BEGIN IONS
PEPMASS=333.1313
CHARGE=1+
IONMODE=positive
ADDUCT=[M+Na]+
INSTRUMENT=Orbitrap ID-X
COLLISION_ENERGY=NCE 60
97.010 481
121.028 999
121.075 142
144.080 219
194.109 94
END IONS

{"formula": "C17H18N4O2", "fragments": "144.080 C10H10N+", "smiles": "Cn1cc(CC(=O)NCCn2ncccc2=O)c2ccccc21"}
